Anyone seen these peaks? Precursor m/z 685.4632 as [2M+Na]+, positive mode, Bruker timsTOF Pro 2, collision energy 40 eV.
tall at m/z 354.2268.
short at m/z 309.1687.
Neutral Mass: 331.2372
Formula: C18H29N5O
Groups: amide, tertiary amine, pyridine, piperazine
Smiles: CN1CCN(c2cccc(C(=O)NCC(C3CC3)N(C)C)n2)CC1
